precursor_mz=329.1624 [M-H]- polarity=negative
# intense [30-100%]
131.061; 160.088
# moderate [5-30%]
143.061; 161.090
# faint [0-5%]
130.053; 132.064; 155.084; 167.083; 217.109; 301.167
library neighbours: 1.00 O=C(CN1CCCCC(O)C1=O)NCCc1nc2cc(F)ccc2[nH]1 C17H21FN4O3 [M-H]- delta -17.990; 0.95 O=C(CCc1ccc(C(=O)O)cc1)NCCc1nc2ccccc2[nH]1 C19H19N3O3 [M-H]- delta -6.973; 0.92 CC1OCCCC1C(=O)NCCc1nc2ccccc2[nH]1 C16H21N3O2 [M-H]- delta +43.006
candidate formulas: C17H22N4O3 (+1.5 ppm), C17H25ClF2N2 (+6.8 ppm), C13H28ClFN2O4 (-7.5 ppm); 39 CHNOPSFCl formulas within 10 ppm
formula: C17H22N4O3
fragments: 160.088 C9H10N3-, 143.061 C9H7N2-, 131.061 C8H7N2-
groups: amide; lactam; alcohol; benzene ring; imidazole
smiles: O=C(CN1CCCCC(O)C1=O)NCCc1nc2ccccc2[nH]1
name: N-[2-(1H-1,3-benzodiazol-2-yl)ethyl]-2-(3-hydroxy-2-oxoazepan-1-yl)acetamide
instrument: Bruker timsTOF Pro 2
collision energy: 40 eV
ccs: 174.3
